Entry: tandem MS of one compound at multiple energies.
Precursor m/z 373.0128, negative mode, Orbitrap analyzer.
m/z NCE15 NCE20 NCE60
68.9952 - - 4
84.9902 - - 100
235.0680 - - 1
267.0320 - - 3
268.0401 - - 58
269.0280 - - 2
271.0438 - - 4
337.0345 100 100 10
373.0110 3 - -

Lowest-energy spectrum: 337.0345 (C16H9ClF3N2O-) on top. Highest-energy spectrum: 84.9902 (CF3O-) on top.
Which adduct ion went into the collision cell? [M+Cl]-
Major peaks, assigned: 337.0345 C16H9ClF3N2O-, 84.9902 CF3O-
Formula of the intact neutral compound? C16H10ClF3N2O
Structure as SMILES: FC(F)(F)Oc1ccc(Nc2ccc3cccc(Cl)c3n2)cc1
